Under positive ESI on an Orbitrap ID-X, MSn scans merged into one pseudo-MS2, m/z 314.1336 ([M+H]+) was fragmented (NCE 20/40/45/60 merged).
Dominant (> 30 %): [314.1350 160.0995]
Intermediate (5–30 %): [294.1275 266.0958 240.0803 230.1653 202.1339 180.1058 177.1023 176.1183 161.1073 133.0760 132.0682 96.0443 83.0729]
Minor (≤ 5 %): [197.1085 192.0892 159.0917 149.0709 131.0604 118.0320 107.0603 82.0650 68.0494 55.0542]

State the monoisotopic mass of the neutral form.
313.1260
Possible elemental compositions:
C14H20FN3O2S (+0.9 ppm), C22H16FN (-1.1 ppm), C11H18F3N3O4 (+4.4 ppm); 18 CHNOPSFCl formulas within 5 ppm
State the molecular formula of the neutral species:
C14H20FN3O2S
Precursor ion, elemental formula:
C14H21FN3O2S+
Annotated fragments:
294.1275 C14H20N3O2S+; 240.0803 C10H14N3O2S+; 161.1073 C10H13N2+; 160.0995 C10H12N2+; 133.0760 C8H9N2+
Which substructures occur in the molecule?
sulfonamide, pyridine, piperidine, pyrrolidine
Exam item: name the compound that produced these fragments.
2-(3-fluoropiperidin-1-yl)-4-(pyrrolidine-1-sulfonyl)pyridine
Enter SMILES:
O=S(=O)(c1ccnc(N2CCCC(F)C2)c1)N1CCCC1
